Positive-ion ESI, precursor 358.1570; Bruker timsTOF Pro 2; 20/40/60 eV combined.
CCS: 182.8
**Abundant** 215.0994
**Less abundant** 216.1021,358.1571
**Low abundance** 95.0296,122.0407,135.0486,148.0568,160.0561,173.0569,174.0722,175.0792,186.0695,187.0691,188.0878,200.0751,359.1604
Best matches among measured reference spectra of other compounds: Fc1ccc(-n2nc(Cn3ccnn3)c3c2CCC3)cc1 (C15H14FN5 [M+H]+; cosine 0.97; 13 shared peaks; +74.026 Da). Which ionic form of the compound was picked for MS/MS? [M+H]+. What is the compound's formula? C19H20FN3O3. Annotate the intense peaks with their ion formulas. 215.0994 C13H12FN2+. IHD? 11. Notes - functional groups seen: ester, lactam, benzene ring, pyrazole, aryl fluoride. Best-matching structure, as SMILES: c1cc(-n2nc(COC(=O)C3CCC(=O)NC3)c3c2CCC3)ccc1F.
